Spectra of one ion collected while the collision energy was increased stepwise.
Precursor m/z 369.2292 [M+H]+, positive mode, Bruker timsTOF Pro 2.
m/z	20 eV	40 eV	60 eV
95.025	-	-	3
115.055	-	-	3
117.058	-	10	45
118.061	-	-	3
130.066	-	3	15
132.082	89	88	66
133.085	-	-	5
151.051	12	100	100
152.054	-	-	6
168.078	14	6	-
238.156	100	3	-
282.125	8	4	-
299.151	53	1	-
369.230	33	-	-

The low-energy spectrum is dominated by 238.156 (C12H20N3O2+), the high-energy spectrum by 151.051 (C7H7N2O2+).
Key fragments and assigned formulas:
299.151 C16H19N4O2+; 238.156 C12H20N3O2+; 168.078 C7H10N3O2+; 151.051 C7H7N2O2+; 132.082 C9H10N+; 130.066 C9H8N+; 117.058 C8H7N+
Write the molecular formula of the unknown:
C21H28N4O2
Resolved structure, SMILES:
CCC(CC)N(C(=O)c1cc2n(n1)CCCO2)C1CCCc2cccnc21
Name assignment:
N-(pentan-3-yl)-N-(5,6,7,8-tetrahydroquinolin-8-yl)-5H,6H,7H-pyrazolo[3,2-b][1,3]oxazine-2-carboxamide
